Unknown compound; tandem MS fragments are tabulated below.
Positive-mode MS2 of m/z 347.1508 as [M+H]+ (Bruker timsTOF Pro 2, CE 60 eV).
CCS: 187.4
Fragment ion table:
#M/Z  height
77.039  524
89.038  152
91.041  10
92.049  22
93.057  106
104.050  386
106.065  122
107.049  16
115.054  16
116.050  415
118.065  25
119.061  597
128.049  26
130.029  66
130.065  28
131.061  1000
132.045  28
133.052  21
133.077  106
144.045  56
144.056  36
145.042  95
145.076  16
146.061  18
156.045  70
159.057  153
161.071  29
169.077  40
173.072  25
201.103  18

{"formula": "C20H18N4O2", "rdbe": "14", "groups": "amide; nitrile; benzene ring", "smiles": "C(CC(=O)Nc1ccc(CC#N)cc1)Cc1nc(-c2ccccc2)no1"}
